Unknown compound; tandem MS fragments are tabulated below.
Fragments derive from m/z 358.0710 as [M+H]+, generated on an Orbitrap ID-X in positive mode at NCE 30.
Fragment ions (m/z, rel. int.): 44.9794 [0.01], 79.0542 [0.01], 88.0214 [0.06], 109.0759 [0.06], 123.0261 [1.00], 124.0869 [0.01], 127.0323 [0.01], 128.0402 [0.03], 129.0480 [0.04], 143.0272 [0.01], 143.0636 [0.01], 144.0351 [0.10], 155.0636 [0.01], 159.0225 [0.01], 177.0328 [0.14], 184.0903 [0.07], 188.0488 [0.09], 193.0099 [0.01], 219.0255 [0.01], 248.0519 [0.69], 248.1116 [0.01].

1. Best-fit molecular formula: C14H19N3O2S3
2. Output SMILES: n1(C)cc(S(=O)(=O)N2CCSC(c3cccs3)CC2)nc1C
